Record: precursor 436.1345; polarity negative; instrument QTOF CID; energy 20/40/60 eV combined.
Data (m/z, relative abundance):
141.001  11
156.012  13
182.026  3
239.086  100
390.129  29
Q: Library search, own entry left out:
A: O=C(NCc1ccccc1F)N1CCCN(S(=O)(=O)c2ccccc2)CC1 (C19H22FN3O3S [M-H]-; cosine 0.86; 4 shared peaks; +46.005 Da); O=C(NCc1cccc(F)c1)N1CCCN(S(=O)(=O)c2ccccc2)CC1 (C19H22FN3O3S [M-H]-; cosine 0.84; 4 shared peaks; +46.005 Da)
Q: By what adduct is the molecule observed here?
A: [M+HCOO]-
Q: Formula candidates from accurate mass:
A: C15H21N9S2 (+0.4 ppm), C17H24F2NO5P (+0.7 ppm), C19H22FN3O3S (-0.8 ppm), C11H24ClF2N7O2S (-1.5 ppm); 123 CHNOPSFCl formulas within 10 ppm
Q: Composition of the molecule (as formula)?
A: C19H22FN3O3S
Q: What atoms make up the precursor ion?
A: C20H23FN3O5S-
Q: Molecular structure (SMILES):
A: O=C(NCc1ccc(F)cc1)N1CCCN(S(=O)(=O)c2ccccc2)CC1
